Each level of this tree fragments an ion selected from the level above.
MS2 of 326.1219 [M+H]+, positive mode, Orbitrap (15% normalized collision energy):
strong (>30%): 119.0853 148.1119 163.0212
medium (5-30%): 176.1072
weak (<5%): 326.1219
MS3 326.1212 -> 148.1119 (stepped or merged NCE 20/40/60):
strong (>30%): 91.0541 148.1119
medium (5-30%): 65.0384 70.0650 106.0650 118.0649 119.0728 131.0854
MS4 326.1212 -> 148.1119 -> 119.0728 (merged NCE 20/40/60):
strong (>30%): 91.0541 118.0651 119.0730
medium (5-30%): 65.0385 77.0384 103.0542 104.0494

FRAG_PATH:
C19H20NO2S+ -(C9H6O2S)-> C10H14N+ -(C2H5)-> C8H9N+
FORMULA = C19H19NO2S
SMILES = CCC(C(=O)NCc1cc(-c2ccoc2)cs1)c1ccccc1
